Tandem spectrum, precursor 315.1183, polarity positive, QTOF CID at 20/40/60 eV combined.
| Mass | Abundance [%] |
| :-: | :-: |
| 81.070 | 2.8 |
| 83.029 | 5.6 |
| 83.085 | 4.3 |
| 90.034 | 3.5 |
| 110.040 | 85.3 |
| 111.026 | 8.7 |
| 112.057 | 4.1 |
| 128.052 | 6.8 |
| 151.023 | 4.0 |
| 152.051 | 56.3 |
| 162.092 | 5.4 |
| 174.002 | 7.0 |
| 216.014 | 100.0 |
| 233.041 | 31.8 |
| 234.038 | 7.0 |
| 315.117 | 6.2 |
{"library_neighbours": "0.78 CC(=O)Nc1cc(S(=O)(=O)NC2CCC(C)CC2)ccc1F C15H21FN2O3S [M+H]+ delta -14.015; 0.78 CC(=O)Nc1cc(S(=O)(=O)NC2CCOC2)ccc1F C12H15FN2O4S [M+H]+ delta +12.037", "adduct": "[M+H]+", "formula": "C14H19FN2O3S", "fragments": "233.041 C8H10FN2O3S+, 216.014 C8H7FNO3S+, 174.002 C6H5FNO2S+, 152.051 C8H7FNO+, 110.040 C6H5FN+", "groups": "amide; sulfonamide; benzene ring; aryl fluoride", "smiles": "CC(=O)Nc1cc(S(=O)(=O)NC2CCCC2C)ccc1F"}
